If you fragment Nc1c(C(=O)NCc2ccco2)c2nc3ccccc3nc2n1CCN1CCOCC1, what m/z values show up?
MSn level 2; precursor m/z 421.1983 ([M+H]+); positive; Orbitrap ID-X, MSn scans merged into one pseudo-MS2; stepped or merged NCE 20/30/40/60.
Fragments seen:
strong (>30%): 324.1453 237.0771 209.0822 195.0664 114.0912
medium (5-30%): 421.1977 342.1557 255.0875 168.0556 130.0399 120.0443 102.0337 81.0331 75.0228 70.0650 42.0338
weak (<5%): 404.1710 182.0712 90.0337 84.0807
